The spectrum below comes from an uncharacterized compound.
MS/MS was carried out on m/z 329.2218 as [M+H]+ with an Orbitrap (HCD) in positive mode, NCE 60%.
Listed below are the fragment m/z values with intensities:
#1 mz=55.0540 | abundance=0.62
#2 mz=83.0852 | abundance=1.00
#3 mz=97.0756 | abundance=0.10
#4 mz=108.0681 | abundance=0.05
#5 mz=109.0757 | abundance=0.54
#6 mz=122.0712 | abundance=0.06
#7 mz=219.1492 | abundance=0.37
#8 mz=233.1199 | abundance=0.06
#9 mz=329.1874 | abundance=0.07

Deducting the [M+H]+ adduct from the precursor gives 329.2218 - 1.0073 = 328.2145 Da.
10 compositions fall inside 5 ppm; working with C20H28N2O2 (-1.7 ppm; RDBE 8).
With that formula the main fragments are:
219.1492 C13H19N2O+, loss of C7H10O
109.0757 C6H9N2+, loss of C14H20O2
108.0681 C6H8N2+, loss of C14H21O2
83.0852 C6H11+, loss of C14H18N2O2
55.0540 C4H7+, loss of C16H22N2O2
Substructures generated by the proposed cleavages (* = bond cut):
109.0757 *Nc1ccc(N*)cc1
108.0681 *Nc1ccc(N*)cc1
Solution: N-{4-[(cyclohexylcarbonyl)amino]phenyl}cyclohexanecarboxamide (C20H28N2O2), SMILES O=C(Nc1ccc(NC(=O)C2CCCCC2)cc1)C1CCCCC1.
